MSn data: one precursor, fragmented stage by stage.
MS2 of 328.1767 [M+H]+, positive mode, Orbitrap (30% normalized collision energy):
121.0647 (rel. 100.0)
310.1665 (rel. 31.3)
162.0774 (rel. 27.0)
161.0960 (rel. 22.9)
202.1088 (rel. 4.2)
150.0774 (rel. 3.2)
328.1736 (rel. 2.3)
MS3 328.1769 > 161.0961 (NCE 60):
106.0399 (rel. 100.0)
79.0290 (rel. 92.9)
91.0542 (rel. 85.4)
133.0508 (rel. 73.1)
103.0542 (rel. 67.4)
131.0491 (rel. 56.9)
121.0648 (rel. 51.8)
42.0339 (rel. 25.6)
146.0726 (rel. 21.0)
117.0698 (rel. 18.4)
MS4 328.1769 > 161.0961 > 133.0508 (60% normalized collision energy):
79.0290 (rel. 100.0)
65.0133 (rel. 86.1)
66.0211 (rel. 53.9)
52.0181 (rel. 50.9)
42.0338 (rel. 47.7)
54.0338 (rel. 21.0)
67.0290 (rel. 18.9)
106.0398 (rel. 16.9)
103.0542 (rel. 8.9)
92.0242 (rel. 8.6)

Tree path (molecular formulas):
C17H22N5O2+ -(C6H9N5O)-> C11H13O+
Best-fit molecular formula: C17H21N5O2
Compound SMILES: COc1ccc(CC(C)(O)CNc2ncnc3c2ncn3C)cc1
